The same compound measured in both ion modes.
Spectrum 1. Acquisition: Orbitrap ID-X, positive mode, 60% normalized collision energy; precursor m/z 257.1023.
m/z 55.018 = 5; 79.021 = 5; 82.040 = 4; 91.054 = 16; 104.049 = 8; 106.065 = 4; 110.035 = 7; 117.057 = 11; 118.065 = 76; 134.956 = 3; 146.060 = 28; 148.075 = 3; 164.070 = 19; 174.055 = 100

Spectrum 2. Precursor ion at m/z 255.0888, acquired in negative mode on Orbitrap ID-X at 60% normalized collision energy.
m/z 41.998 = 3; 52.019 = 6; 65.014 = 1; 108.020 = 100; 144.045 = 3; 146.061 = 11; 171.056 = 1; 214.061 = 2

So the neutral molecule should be 256.0950 from 257.1023 as [M+H]+; 256.0961 from 255.0888 as [M-H]-.
Assigned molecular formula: C13H12N4O2
Give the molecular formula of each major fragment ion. from the [M-H]- precursor, 146.061 C9H8NO-; 108.020 C4H2N3O-; 52.019 C3H2N-; 41.998 CNO-
SMILES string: O=C1CCc2cc(C(=O)Nc3ccn[nH]3)ccc2N1
